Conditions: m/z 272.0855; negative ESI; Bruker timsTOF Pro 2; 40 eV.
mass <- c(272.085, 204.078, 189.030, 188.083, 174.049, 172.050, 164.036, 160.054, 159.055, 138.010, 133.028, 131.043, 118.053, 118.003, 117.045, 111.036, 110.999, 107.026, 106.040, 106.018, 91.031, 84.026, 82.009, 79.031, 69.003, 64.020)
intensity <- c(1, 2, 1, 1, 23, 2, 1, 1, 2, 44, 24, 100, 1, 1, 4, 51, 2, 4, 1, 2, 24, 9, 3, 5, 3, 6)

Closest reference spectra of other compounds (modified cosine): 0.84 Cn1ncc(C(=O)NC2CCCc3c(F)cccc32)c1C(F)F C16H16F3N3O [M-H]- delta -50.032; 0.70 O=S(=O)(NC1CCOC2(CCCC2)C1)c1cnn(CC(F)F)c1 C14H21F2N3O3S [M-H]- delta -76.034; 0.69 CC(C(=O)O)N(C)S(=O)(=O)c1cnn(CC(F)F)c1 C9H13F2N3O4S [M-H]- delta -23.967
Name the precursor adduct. [M-H]-
What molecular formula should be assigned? C11H13F2N3O3
Propose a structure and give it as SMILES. Cn1ncc(C(=O)NCC2(C(=O)O)CC2)c1C(F)F
